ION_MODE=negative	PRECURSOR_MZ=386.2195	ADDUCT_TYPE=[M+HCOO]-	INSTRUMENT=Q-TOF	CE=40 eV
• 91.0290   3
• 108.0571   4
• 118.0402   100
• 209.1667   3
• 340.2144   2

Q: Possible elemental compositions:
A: C19H27N5O (-0.8 ppm), C17H32N3O2P (-5.6 ppm), C12H32N5O4P (+6.2 ppm), C13H29F2N5O3 (-7.5 ppm); 18 CHNOPSFCl formulas within 10 ppm
Q: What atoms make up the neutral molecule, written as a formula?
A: C19H27N5O
Q: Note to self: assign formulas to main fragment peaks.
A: 209.1667 C12H21N2O-, 118.0402 C6H4N3-
Q: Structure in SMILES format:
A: N#Cc1ccc(N2CCC(C(=O)NCCCN3CCCC3)CC2)cn1
